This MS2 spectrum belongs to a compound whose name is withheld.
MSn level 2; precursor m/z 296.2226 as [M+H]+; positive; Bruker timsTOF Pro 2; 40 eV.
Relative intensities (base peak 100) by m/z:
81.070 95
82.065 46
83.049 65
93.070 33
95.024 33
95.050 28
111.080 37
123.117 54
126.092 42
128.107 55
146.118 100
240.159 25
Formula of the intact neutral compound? C17H29NO3. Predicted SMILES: CC(C)=CC1C(C(=O)N2CCC(CO)(CO)CC2)C1(C)C.
